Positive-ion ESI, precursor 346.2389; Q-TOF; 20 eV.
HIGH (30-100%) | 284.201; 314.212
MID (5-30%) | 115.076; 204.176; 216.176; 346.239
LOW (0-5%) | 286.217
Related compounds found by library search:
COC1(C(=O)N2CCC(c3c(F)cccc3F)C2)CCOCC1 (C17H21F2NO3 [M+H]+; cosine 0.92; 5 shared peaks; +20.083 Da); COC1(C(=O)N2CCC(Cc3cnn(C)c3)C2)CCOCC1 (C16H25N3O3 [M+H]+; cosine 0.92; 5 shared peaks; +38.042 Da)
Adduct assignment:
[M+H]+
Formulas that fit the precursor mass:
C18H32FNO4 (+0.3 ppm), C21H31NO3 (+3.6 ppm), C18H35NO3S (-6.2 ppm), C16H31F4NO2 (+7.3 ppm); 13 CHNOPSFCl formulas within 10 ppm
Q: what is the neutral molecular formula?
C21H31NO3
Predicted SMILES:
COC1(C(=O)N2CCCC(CCCc3ccccc3)C2)CCOCC1
